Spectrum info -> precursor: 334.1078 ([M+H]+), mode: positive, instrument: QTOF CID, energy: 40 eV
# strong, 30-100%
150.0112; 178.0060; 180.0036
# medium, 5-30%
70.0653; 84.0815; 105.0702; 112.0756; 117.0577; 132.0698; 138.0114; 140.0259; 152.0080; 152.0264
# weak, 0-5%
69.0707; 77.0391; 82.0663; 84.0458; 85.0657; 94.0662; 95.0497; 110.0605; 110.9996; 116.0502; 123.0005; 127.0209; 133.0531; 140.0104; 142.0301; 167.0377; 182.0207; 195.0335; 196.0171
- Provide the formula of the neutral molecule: C15H16ClN5O2
- Propose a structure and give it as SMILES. N1C(=O)CCC(NC(=O)c2cn(-c3ccccc3Cl)nn2)C1C
- Name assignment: 1-(2-chlorophenyl)-N-(2-methyl-6-oxopiperidin-3-yl)-1H-1,2,3-triazole-4-carboxamide
